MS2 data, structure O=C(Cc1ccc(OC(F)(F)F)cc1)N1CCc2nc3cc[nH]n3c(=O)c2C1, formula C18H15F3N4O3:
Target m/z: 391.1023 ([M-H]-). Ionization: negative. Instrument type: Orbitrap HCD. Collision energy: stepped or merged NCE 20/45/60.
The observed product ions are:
| m/z | rel. int. | ion |
|---|---|---|
| 41.9980 | 233 | CNO- |
| 84.9900 | 78 | CF3O- |
| 106.0657 | 24 | C7H8N- |
| 131.0370 | 27 |  |
| 132.0448 | 73 | C8H6NO- |
| 132.0563 | 31 | C7H6N3- |
| 160.0508 | 999 |  |
| 162.0663 | 105 |  |
| 175.0364 | 30 |  |
| 189.0772 | 418 |  |
| 391.1024 | 995 | C18H14F3N4O3- |
